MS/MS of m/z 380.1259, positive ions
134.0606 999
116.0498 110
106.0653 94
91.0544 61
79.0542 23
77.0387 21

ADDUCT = [M+H]+
CANDIDATE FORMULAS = C18H22FN3OS2 (-0.6 ppm), C14H23Cl2N5O3 (+2.2 ppm), C15H20F3N3O3S (+2.3 ppm), C13H23ClN5O4P (+2.7 ppm); 122 CHNOPSFCl formulas within 10 ppm
FORMULA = C15H20F3N3O3S
NAME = (3S,4S)-N,N-dimethyl-1-[2-(methylamino)benzoyl]-4-(trifluoromethyl)pyrrolidine-3-sulfonamide
SMILES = CNc1ccccc1C(=O)N1CC(C(F)(F)F)C(S(=O)(=O)N(C)C)C1
INSTRUMENT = Bruker timsTOF Pro 2
COLLISION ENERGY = 40 eV
CCS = 173.3
